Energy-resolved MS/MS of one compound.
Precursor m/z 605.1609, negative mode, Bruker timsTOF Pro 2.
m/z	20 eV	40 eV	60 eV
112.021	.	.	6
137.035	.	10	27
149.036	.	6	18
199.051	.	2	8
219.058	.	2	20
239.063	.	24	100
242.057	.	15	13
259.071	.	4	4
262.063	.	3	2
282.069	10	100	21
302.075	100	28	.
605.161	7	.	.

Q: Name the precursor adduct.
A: [2M-H]-
Q: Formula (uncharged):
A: C12H12F3N3O3
Q: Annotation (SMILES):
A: NC(=O)C1CN(C(=O)c2cncc(O)c2)CC1C(F)(F)F
